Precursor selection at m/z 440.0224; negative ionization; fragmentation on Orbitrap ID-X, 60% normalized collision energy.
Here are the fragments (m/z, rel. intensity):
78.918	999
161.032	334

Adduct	[M-H]-
Neutral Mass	441.0300
Formula	C18H15BrF3N3O2
Diagnostic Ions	78.918 = bromide
Smiles	c1cc(N2CCN(C(=O)Cc3ccccc3Br)CC2=O)cc(C(F)(F)F)n1
